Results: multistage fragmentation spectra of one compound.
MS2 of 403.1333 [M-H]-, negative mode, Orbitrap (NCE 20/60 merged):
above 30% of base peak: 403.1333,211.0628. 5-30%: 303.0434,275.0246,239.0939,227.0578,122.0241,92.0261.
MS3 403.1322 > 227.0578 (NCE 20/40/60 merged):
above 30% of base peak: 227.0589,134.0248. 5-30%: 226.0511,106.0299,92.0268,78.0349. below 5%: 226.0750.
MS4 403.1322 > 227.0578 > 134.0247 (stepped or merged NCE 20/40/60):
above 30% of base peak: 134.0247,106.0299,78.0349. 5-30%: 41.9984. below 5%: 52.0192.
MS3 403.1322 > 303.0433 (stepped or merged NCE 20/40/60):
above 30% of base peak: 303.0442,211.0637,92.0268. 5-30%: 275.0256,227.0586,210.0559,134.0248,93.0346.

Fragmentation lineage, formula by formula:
C20H23N2O5S- -(C6H12O)-> C14H11N2O4S-
{"formula": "C20H24N2O5S", "smiles": "CCOc1cccc(C(=O)Nc2ccc(S(=O)(=O)NCC3CCCO3)cc2)c1"}
